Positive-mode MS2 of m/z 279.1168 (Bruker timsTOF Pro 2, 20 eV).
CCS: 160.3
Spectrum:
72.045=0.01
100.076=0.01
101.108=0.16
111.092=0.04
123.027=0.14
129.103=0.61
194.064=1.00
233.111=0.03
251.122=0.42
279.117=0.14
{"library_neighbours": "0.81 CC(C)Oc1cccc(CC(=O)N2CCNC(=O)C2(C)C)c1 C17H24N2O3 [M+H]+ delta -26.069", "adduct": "[M+H]+", "neutral_mass": "278.1089", "candidate_formulas": "C14H18N2O2S (+2.2 ppm), C11H16F2N2O4 (+6.1 ppm), C8H18ClF3N4O (-9.3 ppm); 28 CHNOPSFCl formulas within 10 ppm", "formula": "C14H18N2O2S", "smiles": "N1CCN(C(=O)CSc2ccccc2)C(CC)C1=O"}
